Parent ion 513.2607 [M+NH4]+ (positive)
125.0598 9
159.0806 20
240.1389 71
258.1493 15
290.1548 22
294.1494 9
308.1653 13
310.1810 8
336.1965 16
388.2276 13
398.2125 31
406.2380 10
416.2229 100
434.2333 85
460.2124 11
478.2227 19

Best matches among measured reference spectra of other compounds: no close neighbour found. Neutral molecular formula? C28H33NO7. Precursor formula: C28H37N2O7+. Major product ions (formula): 478.2227 C28H32NO6+; 434.2333 C27H32NO4+; 416.2229 C27H30NO3+. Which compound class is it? Alkaloids and derivatives > Cytochalasans. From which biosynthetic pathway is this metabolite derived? Alkaloids / Pseudoalkaloids / Cytochalasan alkaloids. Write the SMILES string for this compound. CC1CC=CC2C3OC3(C)C(C)C3C(Cc4ccccc4)NC(=O)C23OC(=O)OC=CC(C)(O)C1=O. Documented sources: Mariannaea elegans, Aspergillus flavipes, Aspergillus clavatus, among others. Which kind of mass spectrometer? Orbitrap ID-X. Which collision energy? NCE 15.
